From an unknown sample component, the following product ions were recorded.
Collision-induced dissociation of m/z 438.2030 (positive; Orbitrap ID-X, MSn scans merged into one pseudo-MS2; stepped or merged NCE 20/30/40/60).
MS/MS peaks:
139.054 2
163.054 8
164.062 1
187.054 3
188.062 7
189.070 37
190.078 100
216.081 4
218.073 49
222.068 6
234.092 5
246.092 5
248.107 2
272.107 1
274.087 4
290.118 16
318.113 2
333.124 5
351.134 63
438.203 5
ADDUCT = [M+H]+
FORMULA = C24H27N3O5
SMILES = c1cc(CN2CCOCC2)ccc1C#Cc1ccc(C(=O)NC(C(=O)NO)C(C)O)cc1
